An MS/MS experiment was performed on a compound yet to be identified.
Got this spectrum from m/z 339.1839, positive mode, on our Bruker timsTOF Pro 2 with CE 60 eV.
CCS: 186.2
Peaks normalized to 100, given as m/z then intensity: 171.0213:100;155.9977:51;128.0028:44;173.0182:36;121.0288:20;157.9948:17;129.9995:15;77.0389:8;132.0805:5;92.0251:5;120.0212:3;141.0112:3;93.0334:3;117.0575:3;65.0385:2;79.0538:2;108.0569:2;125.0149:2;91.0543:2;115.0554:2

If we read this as [M+H]+, the neutral should be 339.1839 - 1.0073 = 338.1766 Da.
formula_candidates=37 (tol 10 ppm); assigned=C18H27ClN2O2; error=+1.5 ppm; rdbe=6
How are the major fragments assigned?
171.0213 C8H8ClO2+, loss of C10H20N2
155.9977 C7H5ClO2+, loss of C11H23N2
141.0112 C7H6ClO+, loss of C11H22N2O
128.0028 C6H5ClO+, loss of C12H23N2O
121.0288 C7H5O2+, loss of C11H23ClN2
77.0389 C6H5+, loss of C12H23ClN2O2; phenyl
Formula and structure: C18H27ClN2O2; Clc1cc(CN2CC3CCC(N)C3C2)cc(OC)c1OCCC
